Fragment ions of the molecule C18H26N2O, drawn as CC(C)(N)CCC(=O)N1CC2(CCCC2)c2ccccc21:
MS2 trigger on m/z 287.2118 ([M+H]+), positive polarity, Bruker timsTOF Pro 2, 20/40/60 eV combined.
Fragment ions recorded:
270.186/1.00
174.128/0.50
106.065/0.31
287.212/0.18
132.045/0.11
158.060/0.11
130.065/0.10
134.060/0.07
200.107/0.06
146.060/0.05
172.112/0.04
114.092/0.04
81.070/0.04
77.039/0.03
69.070/0.03
67.054/0.03
Ion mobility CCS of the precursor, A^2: 175.9
